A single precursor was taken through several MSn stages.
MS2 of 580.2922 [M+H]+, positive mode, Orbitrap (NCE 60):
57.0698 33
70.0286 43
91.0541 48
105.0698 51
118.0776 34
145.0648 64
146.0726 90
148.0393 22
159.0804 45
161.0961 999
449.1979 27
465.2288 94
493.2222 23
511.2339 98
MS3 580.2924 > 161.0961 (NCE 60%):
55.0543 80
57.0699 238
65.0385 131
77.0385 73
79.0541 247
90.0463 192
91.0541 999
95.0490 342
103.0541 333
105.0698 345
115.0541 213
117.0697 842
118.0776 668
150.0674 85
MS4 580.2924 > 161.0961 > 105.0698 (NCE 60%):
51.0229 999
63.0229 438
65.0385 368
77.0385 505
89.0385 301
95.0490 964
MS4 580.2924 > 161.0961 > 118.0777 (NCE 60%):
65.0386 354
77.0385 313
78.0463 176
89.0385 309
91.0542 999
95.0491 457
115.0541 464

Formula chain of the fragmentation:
C34H38N5O4+ -(C23H25N5O3)-> C11H13O+ -(C3H4O)-> C8H9+
C34H38N5O4+ -(C23H25N5O3)-> C11H13O+ -(C2H3O)-> C9H10+
FORMULA: C34H37N5O4
SMILES: Cc1c(NC(=O)c2ccc(C(C)(C)C)cc2)cccc1-c1cn(C)c(=O)c(Nc2ccc(C(=O)N3CCOCC3)cc2)n1
